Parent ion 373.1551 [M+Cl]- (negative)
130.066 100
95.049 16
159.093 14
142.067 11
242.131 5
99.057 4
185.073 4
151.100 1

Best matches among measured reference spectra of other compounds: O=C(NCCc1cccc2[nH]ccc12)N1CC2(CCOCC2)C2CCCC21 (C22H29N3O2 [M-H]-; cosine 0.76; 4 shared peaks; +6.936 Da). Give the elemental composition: C18H22N6O. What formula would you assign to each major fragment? 185.073 C11H9N2O-, 159.093 C10H11N2-, 142.067 C10H8N-, 130.066 C9H8N-, 99.057 C4H7N2O-. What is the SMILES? Cc1nnc2n1CC(C(=O)NCCc1cc3ccccc3[nH]1)N(C)C2. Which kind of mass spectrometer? Bruker timsTOF Pro 2. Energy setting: 60 eV. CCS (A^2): 187.1.
